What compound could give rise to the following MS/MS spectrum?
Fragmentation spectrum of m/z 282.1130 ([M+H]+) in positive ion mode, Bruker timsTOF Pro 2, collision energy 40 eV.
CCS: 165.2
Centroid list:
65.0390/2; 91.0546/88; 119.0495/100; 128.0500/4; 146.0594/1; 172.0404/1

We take [M+H]+, so the intact neutral weighs 282.1130 - 1.0073 = 281.1057 Da.
Taking C17H15NO3 from the 27 candidates at 10 ppm (+1.9 ppm error, RDBE 11).
My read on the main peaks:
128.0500 C9H6N+, loss of C8H10O3
119.0495 C8H7O+, loss of C9H9NO2
91.0546 C7H7+, loss of C10H9NO3; benzyl/tropylium
Suggested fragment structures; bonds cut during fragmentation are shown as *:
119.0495 *C(=O)c1ccccc1C
91.0546 *c1ccccc1C
The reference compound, Cc1ccccc1C(=O)N1CCc2cc(C(=O)O)ccc21, has the formula C17H15NO3.
